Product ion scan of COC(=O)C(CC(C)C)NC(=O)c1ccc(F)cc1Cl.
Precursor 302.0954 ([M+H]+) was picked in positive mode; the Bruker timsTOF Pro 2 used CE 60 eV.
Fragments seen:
128.9907	999	C6H3ClF+
156.9857	430	C7H3ClFO+
108.9843	218	C6H2Cl+
74.0155	45	C6H2+
158.9942	44
93.0138	42	C6H2F+
94.0214	21	C6H3F+
CCS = 163.0
